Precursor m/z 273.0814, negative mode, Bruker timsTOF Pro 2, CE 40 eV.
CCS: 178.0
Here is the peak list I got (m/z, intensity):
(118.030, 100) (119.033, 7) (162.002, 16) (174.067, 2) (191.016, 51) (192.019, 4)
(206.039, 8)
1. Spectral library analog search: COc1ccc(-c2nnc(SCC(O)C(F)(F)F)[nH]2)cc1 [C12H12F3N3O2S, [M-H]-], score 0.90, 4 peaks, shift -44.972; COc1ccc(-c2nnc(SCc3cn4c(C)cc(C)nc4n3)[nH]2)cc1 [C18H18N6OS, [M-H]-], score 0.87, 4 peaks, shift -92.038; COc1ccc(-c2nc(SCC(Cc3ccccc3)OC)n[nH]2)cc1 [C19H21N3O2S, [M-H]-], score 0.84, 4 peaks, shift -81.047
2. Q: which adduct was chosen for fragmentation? [M-H]-
3. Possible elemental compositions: C13H14N4OS (-0.6 ppm), C11H16FN2O3P (+1.5 ppm), C13H19FOS2 (+9.3 ppm); 32 CHNOPSFCl formulas within 10 ppm
4. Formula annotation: C13H14N4OS
5. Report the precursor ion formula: C13H13N4OS-
6. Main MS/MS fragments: 206.039 C9H8N3OS-, 191.016 C8H5N3OS-
7. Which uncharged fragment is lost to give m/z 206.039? C4H5N
8. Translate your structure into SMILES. COc1ccc(-c2nnc(SCCCC#N)[nH]2)cc1
